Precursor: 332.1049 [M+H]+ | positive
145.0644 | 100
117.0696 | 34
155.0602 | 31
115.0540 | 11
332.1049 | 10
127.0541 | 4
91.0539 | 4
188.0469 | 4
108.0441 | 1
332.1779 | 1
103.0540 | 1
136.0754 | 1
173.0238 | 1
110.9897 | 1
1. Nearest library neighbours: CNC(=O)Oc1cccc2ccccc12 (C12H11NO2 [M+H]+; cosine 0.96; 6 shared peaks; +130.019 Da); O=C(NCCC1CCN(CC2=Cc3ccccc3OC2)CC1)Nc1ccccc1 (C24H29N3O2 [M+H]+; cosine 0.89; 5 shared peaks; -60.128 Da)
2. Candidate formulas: C18H18ClNO3 (+0.3 ppm), C10H18N7O2PS (-1.2 ppm), C12H21F3NO2PS (-2.0 ppm), C12H13N9OS (+3.8 ppm); 33 CHNOPSFCl formulas within 5 ppm
3. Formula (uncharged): C18H18ClNO3
4. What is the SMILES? COc1cc(NC(=O)C2CC2c2ccccc2)c(OC)cc1Cl
5. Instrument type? Orbitrap ID-X
6. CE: merged NCE 15/20/60
